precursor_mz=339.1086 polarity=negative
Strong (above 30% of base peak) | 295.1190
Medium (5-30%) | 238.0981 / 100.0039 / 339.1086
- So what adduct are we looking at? [M-H]-
- Which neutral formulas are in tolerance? C16H20O8 (+0.2 ppm), C8H15F3N10S (+1.4 ppm), C17H16N4O4 (-3.8 ppm), C9H18ClFN8O3 (-4.6 ppm), C15H23F3OS2 (+4.8 ppm); 38 CHNOPSFCl formulas within 5 ppm
- What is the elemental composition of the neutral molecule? C17H16N4O4
- Main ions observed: 295.1190 C16H15N4O2-; 238.0981 C14H12N3O-; 100.0039 C3H2NO3-
- Annotated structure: c1(=O)cc(CCc2ccccc2)n2[nH]cnc2c1C(=O)NCC(=O)O
- Structure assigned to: Enarodustat
- Which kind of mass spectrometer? Orbitrap ID-X
- Energy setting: NCE 20%
